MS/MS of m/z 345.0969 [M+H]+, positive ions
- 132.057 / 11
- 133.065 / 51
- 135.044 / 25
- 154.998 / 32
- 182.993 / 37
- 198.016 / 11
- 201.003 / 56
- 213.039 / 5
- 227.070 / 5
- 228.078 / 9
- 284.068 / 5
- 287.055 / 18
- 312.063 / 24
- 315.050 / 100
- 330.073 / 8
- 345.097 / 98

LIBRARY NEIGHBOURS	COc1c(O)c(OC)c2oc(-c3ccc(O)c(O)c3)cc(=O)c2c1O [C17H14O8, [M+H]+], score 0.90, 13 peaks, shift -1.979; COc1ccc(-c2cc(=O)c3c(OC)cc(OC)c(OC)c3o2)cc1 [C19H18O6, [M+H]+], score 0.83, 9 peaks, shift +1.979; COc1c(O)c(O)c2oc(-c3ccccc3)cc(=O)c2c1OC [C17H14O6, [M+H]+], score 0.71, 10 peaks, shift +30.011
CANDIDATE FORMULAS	C18H16O7 (+0.1 ppm), C10H17F5O7 (+0.5 ppm), C12H9FN10O2 (+0.7 ppm), C9H18F2N6O2S2 (-1.3 ppm), C12H17FN6OS2 (+2.0 ppm); 49 CHNOPSFCl formulas within 5 ppm
FORMULA	C18H16O7
FRAGMENTS	330.073 C17H14O7+; 315.050 C16H11O7+; 312.063 C17H12O6+; 287.055 C15H11O6+; 284.068 C16H12O5+
NEUTRAL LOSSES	CH3 (a methyl radical) to 330.073
CLASS	O-methylated flavonoids
GROUPS	phenol; methoxy; benzene ring
SMILES	COc1ccc(-c2cc(=O)c3c(O)c(OC)c(O)c(OC)c3o2)cc1
NAME	Nevadensin
REPORTED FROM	Mentha x piperita, Limnophila geoffrayi, Ocimum americanum, among others
INSTRUMENT	Orbitrap ID-X
COLLISION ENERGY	merged NCE 20/45/60
